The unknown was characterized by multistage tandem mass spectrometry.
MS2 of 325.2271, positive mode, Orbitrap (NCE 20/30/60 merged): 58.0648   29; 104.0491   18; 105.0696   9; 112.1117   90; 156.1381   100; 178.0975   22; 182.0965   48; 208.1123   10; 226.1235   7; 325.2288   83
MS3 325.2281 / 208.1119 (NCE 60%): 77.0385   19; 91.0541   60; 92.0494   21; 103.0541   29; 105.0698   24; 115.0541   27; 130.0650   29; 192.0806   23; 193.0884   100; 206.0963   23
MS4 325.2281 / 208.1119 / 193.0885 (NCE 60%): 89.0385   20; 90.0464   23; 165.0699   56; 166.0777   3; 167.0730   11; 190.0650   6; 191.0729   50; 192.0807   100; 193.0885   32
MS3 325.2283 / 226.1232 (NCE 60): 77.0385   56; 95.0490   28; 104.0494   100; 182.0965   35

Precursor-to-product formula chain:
C21H29N2O+, minus C6H15NO gives C15H14N+, minus CH3 gives C14H11N+
C21H29N2O+, minus C6H13N gives C15H16NO+
Fragmented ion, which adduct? [M+H]+
Formula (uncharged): C21H28N2O
Molecular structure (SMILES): OC(CN1CCCCCC1)CN(c1ccccc1)c1ccccc1
